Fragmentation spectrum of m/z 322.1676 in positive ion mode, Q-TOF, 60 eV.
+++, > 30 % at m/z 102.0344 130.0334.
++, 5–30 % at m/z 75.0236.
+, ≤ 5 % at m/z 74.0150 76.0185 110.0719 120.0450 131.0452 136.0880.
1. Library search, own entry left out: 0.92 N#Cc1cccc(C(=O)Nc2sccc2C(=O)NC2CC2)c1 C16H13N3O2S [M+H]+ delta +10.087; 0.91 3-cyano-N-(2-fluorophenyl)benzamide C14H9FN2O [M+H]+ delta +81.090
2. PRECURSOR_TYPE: [M+H]+
3. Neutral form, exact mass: 321.1590
4. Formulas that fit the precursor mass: C18H19N5O (+4.2 ppm), C18H27NS2 (+5.7 ppm), C12H24FN5O2S (-9.8 ppm); 25 CHNOPSFCl formulas within 10 ppm
5. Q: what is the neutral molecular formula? C18H19N5O
6. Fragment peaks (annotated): 102.0344 C7H4N+, 75.0236 C6H3+
7. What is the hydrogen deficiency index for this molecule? 12
8. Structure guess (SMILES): N#Cc1ccc(C(=O)N2CCC(c3n[nH]c(C4CC4)n3)CC2)cc1
